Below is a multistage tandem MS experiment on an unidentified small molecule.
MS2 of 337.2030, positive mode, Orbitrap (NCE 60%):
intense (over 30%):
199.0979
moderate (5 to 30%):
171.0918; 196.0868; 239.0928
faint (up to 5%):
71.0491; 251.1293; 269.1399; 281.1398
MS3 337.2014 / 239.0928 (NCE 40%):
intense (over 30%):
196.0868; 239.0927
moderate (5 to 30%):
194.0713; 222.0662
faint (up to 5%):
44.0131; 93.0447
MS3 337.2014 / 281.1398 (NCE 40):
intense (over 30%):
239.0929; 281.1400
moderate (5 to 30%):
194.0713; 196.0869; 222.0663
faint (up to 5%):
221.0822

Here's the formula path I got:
C20H25N4O+, minus C7H14 gives C13H11N4O+
C20H25N4O+, minus C4H8 gives C16H17N4O+
ADDUCT: [M+H]+
FORMULA: C20H24N4O
SMILES: c1(CCC)nc(-c2cc3ccc(C)cc3nc2NC2CCCC2)no1
